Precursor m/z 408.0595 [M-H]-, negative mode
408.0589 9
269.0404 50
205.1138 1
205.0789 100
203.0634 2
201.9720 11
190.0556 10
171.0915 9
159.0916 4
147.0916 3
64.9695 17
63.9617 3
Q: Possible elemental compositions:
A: C16H16FN5O3S2 (-2.6 ppm), C19H10ClF2N7 (+3.3 ppm), C16H8FN9O4 (-3.8 ppm), C18H20ClN3O2S2 (-4.3 ppm); 112 CHNOPSFCl formulas within 5 ppm
Q: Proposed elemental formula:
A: C18H20ClN3O2S2
Q: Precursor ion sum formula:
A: C18H19ClN3O2S2-
Q: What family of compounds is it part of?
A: Benzenoids > Benzene and substituted derivatives > Halobenzenes
Q: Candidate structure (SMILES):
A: Cc1[nH]nc(-c2c(C)sc(C)c2S(=O)(=O)NCc2ccc(Cl)cc2)c1C
Q: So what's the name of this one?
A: N-[(4-CHLOROPHENYL)METHYL]-4-(3,4-DIMETHYL-1H-PYRAZOL-5-YL)-2,5-DIMETHYLTHIOPHENE-3-SULFONAMIDE
Q: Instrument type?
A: Orbitrap ID-X
Q: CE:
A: NCE 20/30/60 merged
